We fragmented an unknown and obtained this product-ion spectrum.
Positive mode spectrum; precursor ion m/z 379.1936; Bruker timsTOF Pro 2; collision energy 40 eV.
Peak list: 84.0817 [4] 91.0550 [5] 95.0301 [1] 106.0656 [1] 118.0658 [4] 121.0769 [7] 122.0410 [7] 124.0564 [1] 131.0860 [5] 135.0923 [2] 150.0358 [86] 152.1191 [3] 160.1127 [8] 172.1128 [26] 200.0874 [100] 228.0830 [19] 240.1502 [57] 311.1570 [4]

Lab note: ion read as [M+H]+, so M = 379.1936 - 1.0073 = 378.1863 Da.
71 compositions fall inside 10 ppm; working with C22H23FN4O (+1.9 ppm; RDBE 13).
Observed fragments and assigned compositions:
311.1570 C19H20FN2O+, loss of C3H4N2
228.0830 C14H11FNO+, loss of C8H13N3
200.0874 C13H11FN+, loss of C9H13N3O
150.0358 C8H5FNO+, loss of C14H19N3
131.0860 C10H11+, loss of C12H13FN4O
122.0410 C7H5FN+, loss of C15H19N3O
84.0817 C5H10N+, loss of C17H14FN3O; tetrahydropyridinium (piperidine type)
Fragment-to-structure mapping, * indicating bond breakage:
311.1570 *C1CCN(C(C(=O)Nc2ccc(F)cc2)c2ccccc2)CC1
228.0830 *C(C(=O)Nc1ccc(F)cc1)c1ccccc1
150.0358 *C(*)C(=O)Nc1ccc(F)cc1
84.0817 *C1CCN(*)CC1
Note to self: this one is O=C(Nc1ccc(F)cc1)C(c1ccccc1)N1CCC(n2cccn2)CC1, C22H23FN4O.
